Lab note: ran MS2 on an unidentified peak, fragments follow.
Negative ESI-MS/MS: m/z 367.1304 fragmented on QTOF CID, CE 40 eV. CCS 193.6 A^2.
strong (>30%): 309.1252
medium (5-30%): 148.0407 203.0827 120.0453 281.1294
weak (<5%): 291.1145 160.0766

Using [M-H]-, the arithmetic 367.1304 + 1.0073 gives 368.1377 Da for M.
formula_candidates=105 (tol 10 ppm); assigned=C20H20N2O5; error=+1.2 ppm; rdbe=12
How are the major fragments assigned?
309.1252 C18H17N2O3-, loss of C2H2O2
291.1145 C18H15N2O2-, loss of C2H4O3
281.1294 C17H17N2O2-, loss of C3H2O3
203.0827 C11H11N2O2-, loss of C9H8O3
160.0766 C10H10NO-, loss of C10H9NO4
148.0407 C8H6NO2-, loss of C12H13NO3
120.0453 C7H6NO-, loss of C13H13NO4
Annotated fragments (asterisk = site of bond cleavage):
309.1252 *Oc1cccc(CNC(=O)c2ccc(N3CCCC3=O)cc2)c1
291.1145 *c1cccc(CNC(=O)c2ccc(N3CCCC3=O)cc2)c1
203.0827 *NC(=O)c1ccc(N2CCCC2=O)cc1
160.0766 *c1ccc(N2CCCC2=O)cc1
Structure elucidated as O=C(O)COc1cccc(CNC(=O)c2ccc(N3CCCC3=O)cc2)c1; its formula is C20H20N2O5.
